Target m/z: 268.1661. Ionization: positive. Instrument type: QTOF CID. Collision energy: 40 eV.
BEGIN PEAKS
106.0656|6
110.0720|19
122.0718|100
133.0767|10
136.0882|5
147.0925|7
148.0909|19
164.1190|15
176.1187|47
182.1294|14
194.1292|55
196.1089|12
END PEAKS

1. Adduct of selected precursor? [M+H]+
2. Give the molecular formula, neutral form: C13H21N3O3
3. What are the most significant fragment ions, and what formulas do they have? 194.1292 C10H16N3O+, 176.1187 C10H14N3+, 122.0718 C6H8N3+
4. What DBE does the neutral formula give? 5
5. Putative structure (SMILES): CCOCC(=O)Nc1cc(C2CCCOC2)nn1C
